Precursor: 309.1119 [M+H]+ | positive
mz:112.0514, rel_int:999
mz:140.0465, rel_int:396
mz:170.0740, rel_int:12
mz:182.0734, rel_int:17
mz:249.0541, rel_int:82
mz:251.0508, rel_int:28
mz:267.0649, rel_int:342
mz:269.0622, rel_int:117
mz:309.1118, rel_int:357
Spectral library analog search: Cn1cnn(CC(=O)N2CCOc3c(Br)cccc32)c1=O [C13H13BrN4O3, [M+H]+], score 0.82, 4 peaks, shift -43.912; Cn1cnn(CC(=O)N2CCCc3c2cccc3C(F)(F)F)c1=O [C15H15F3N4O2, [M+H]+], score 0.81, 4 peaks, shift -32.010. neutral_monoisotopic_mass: 308.1040. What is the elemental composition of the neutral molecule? C14H17ClN4O2. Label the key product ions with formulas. 267.0649 C11H12ClN4O2+; 249.0541 C11H10ClN4O+; 112.0514 C4H6N3O+. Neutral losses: C3H6 (propene) to 267.0649. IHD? 8. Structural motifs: amide; benzene ring; aryl chloride. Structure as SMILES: CC(C)N(C(=O)Cn1ncn(C)c1=O)c1ccc(Cl)cc1. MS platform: Bruker timsTOF Pro 2. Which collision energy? 20 eV. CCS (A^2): 169.7.
